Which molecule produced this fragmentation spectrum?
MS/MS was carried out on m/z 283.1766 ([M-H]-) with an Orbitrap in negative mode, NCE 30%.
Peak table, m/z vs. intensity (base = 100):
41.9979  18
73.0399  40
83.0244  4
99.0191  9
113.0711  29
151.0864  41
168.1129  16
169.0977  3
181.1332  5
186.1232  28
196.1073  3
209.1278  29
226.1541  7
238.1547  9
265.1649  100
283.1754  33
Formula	C13H24N4O3
Groups	amide, secondary amine, pyrrolidine
Smiles	CC(C)CC(NC(=O)C1CCCN1)C(=O)NCC(N)=O
Name	Melanostatin
